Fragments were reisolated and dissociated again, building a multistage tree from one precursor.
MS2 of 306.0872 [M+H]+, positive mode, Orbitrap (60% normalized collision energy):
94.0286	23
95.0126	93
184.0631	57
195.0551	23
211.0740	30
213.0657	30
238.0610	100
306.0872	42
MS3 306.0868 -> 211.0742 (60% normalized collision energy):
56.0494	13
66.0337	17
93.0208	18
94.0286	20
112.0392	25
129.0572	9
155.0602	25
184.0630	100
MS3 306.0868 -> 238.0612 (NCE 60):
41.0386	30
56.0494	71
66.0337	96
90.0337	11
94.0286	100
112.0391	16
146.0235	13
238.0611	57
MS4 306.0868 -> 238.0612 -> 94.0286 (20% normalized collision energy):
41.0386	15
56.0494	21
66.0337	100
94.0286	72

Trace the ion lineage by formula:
C17H12N3O3+ -(C4H4O)-> C13H8N3O2+ -(C8H4N2O)-> C5H4NO+
Formula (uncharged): C17H11N3O3. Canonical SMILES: O=C(Nc1cccc(-c2nc3ncccc3o2)c1)c1ccco1.
